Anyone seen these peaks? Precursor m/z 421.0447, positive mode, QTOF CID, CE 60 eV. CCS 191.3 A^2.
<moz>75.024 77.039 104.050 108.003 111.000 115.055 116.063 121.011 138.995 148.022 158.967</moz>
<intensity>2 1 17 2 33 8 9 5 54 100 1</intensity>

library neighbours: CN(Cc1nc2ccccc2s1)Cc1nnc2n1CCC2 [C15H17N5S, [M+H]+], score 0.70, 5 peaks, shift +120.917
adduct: [M+H]+
candidate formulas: C19H17ClN2O3S2 (+1.2 ppm), C10H18Cl2N6O6S (-2.7 ppm), C12H11ClF6N6S (+3.7 ppm), C15H19Cl2N4O2PS (+7.3 ppm); 319 CHNOPSFCl formulas within 10 ppm
formula: C19H17ClN2O3S2
precursor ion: C19H18ClN2O3S2+
fragments: 148.022 C8H6NS+, 111.000 C6H4Cl+
smiles: c1(CN(C)C(=O)C2(S(=O)(=O)c3ccc(Cl)cc3)CC2)nc2ccccc2s1
